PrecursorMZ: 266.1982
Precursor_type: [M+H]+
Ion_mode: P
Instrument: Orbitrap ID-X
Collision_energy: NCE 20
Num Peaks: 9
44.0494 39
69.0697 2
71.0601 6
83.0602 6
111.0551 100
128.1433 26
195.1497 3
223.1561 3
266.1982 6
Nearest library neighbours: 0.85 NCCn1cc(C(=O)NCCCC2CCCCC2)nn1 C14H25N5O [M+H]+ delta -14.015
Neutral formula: C13H23N5O
2D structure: NCCn1cc(C(=O)NCCC2CCCCC2)nn1
